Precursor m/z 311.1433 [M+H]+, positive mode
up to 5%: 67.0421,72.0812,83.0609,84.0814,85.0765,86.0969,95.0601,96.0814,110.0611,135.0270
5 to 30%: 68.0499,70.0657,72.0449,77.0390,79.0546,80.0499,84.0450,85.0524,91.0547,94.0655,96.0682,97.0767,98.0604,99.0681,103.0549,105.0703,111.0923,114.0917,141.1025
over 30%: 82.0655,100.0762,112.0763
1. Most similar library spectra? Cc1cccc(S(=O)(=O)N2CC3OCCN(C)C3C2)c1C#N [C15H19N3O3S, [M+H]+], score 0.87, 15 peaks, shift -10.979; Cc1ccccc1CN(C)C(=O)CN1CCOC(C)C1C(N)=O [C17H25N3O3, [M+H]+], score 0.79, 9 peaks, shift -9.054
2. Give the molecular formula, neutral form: C15H22N2O3S
3. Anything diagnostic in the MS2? 100.0762 = methylene-morpholinium; 77.0390 = phenyl; 70.0657 = pyrrolinium (proline/pyrrolidine immonium)
4. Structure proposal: O=S(=O)(c1ccccc1CC)N1CC2OCCN(C)C2C1
5. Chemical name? rac-(4aR,7aS)-6-(2-ethylbenzenesulfonyl)-4-methyl-octahydropyrrolo[3,4-b][1,4]oxazine
6. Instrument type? Bruker timsTOF Pro 2
7. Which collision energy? 60 eV
8. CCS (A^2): 174.2
